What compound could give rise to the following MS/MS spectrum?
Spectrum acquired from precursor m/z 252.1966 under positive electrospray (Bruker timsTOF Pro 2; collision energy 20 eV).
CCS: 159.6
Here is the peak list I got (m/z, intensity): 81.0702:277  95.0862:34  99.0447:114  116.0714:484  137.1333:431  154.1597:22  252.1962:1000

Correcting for [M+H]+, the parent compound comes out at 252.1966 - 1.0073 = 251.1893 Da.
Q: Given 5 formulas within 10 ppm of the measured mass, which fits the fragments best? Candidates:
C8H25N7S +0.4 ppm, 0%
C12H26FNO3 -1.4 ppm, 0%
C15H25NO2 +3.2 ppm, 100%
C10H26ClN5 +6.6 ppm, 0%
C8H22FN7O +9.3 ppm, 0%
Second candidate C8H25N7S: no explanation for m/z 116.0714. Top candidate C15H25NO2: C5H10NO2+.
Of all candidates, C15H25NO2 explains the product ions best (+3.2 ppm, RDBE 4).
Fragment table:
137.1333 C10H17+, loss of C5H9NO2
116.0714 C5H10NO2+, loss of C10H16
99.0447 C5H7O2+, loss of C10H19N
95.0862 C7H11+, loss of C8H15NO2
81.0702 C6H9+, loss of C9H17NO2
Interpreted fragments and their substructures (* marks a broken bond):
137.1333 *C1CC2CCC1(C)C2(C)C
116.0714 *NC(=O)C1CCOC1
99.0447 *C(=O)C1CCOC1
Solution: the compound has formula C15H25NO2 and SMILES CC1(C)C2CCC1(C)C(NC(=O)C1CCOC1)C2.
